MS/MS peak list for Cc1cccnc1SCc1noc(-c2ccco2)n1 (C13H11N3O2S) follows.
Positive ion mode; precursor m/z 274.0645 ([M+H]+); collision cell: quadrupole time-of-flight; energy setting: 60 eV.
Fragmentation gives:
65.039 / 11
80.050 / 14 <C5H6N+>
92.050 / 100 <C6H6N+>
94.029 / 54
95.013 / 36
124.022 / 13 <C6H6NS+>
125.029 / 8 <C6H7NS+>
126.038 / 11 <C6H8NS+>
